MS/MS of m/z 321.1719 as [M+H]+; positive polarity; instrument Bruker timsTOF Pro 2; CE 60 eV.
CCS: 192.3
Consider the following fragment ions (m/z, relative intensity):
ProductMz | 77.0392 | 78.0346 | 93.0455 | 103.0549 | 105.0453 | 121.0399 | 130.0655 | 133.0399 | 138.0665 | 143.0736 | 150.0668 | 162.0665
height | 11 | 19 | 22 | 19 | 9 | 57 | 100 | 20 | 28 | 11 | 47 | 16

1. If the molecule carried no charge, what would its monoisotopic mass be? 320.1637
2. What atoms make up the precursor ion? C19H21N4O+
3. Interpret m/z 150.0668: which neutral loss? C12H13N
4. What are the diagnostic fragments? 77.0392 = phenyl
5. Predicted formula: C19H20N4O
6. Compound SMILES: O=C(NCc1cc2ccccc2[nH]1)c1ccc(NCC2CC2)nc1
